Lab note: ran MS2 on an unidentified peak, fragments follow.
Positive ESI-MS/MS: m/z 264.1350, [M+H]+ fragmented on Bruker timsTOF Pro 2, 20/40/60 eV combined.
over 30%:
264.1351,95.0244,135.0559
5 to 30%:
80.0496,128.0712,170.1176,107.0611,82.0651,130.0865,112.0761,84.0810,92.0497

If [M+H]+ is correct, the neutral compound is 264.1350 - 1.0073 = 263.1277 Da.
Even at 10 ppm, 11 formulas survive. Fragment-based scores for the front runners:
C10H18FN3O4 -1.6 ppm, 42%
C13H17N3O3 +2.8 ppm, 100%
C11H22NO4P -3.5 ppm, 42%
C7H18N7O2P +6.7 ppm, 79%
Looks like C13H17N3O3 is the answer: fragments fit, +2.8 ppm, RDBE 7.
Fragment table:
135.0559 C7H7N2O+, loss of C6H11NO2
130.0865 C6H12NO2+, loss of C7H6N2O
128.0712 C6H10NO2+, loss of C7H8N2O
112.0761 C6H10NO+, loss of C7H8N2O2
107.0611 C6H7N2+, loss of C7H11NO3
95.0244 C4H3N2O+, loss of C9H15NO2
84.0810 C5H10N+, loss of C8H8N2O3; tetrahydropyridinium (piperidine type)
82.0651 C5H8N+, loss of C8H10N2O3
80.0496 C5H6N+, loss of C8H12N2O3
Substructure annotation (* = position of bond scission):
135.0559 *C(=O)c1ccnn1C1CC1
130.0865 *N1CCC(C(=O)O)CC1
128.0712 *N1CCC(C(=O)O)CC1
107.0611 *c1ccnn1C1CC1
Assigned: 1-(1-cyclopropyl-1H-pyrazole-5-carbonyl)piperidine-4-carboxylic acid / C13H17N3O3 / n1(C2CC2)nccc1C(=O)N1CCC(C(=O)O)CC1
